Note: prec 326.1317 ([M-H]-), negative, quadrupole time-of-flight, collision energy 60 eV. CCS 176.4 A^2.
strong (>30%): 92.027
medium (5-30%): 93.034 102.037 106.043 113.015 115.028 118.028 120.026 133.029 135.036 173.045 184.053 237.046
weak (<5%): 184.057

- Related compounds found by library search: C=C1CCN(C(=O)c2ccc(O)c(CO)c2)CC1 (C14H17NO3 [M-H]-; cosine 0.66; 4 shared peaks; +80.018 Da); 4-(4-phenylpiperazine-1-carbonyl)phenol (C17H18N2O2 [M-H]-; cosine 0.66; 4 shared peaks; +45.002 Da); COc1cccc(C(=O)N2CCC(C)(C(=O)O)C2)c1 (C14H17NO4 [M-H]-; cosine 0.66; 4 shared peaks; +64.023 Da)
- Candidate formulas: C11H18FN9S (0.0 ppm), C18H18FN3O2 (+2.1 ppm), C13H24F2NO4P (-6.5 ppm), C14H27Cl2NO3 (+6.7 ppm), C13H27ClNO4P (+7.2 ppm); 41 CHNOPSFCl formulas within 10 ppm
- What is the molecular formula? C18H18FN3O2
- What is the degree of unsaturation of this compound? 11
- SMILES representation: C(#N)c1c(F)cccc1NCc1cccc(OCC(=O)N(C)C)c1
- Name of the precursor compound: 2-(3-{[(2-cyano-3-fluorophenyl)amino]methyl}phenoxy)-N,N-dimethylacetamide
